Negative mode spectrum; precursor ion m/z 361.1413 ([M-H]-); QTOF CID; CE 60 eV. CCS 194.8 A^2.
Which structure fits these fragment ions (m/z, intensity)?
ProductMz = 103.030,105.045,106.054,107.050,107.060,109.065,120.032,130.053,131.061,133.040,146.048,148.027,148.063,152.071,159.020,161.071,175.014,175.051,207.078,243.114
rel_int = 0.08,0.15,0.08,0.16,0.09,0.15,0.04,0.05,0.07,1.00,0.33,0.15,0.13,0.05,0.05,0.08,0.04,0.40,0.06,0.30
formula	C18H22N2O6
smiles	COc1cc(NC(=O)CC2(C(=O)O)CCCC2)ccc1N1CCOC1=O
